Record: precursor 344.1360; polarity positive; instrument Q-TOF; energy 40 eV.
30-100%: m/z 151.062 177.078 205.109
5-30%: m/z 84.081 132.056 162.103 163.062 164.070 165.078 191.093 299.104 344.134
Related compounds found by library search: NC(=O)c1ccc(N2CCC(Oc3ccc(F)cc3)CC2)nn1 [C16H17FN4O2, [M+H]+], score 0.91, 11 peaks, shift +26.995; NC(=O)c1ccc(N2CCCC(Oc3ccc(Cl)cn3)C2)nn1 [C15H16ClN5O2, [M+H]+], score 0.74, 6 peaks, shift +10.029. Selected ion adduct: [M+H]+. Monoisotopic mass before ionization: 343.1281. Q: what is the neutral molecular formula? C16H17N5O4. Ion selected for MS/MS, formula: C16H18N5O4+. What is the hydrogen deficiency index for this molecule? 11. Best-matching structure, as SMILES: C1(Oc2ccc([N+](=O)[O-])cc2)CCN(c2ccc(C(N)=O)nn2)CC1.
